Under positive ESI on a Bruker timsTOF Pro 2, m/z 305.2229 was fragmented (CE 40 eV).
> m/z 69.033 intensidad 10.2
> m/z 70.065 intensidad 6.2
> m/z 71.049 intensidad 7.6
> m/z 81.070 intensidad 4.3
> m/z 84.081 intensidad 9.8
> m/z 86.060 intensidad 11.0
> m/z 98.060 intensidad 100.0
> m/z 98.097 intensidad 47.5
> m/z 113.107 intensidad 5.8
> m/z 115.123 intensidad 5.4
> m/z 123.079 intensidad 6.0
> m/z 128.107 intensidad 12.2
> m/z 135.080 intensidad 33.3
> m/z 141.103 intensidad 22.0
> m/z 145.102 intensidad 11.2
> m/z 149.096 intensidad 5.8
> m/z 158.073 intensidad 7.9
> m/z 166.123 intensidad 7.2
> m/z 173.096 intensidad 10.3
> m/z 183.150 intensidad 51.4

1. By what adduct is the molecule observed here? [M+H]+
2. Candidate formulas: C11H28N8S (-0.5 ppm), C18H28N2O2 (+1.8 ppm), C16H27F3N2 (+9.8 ppm); 9 CHNOPSFCl formulas within 10 ppm
3. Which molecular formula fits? C18H28N2O2
4. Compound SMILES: Cc1cc(OCCCC(=O)N2CCC(N)CC2C)ccc1C
